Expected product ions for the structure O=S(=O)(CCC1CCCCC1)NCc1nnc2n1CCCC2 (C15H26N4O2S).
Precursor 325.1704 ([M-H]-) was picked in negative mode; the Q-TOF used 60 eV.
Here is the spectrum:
m/z = 63.963, 77.965, 94.040, 106.029, 107.038, 119.036, 120.054, 122.071, 143.039, 145.050, 145.071, 147.067, 177.022, 179.040, 197.050, 197.055
Abundance = 1.000, 0.106, 0.057, 0.069, 0.205, 0.333, 0.068, 0.612, 0.086, 0.202, 0.073, 0.169, 0.133, 0.162, 0.184, 0.062
label = O2S-, NO2S-, C4H4N3-, -, -, -, C6H6N3-, C6H8N3-, C4H7N4S-, -, -, -, C7H5N4S-, -, C7H9N4OS-, -
Ion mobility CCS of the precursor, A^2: 186.0
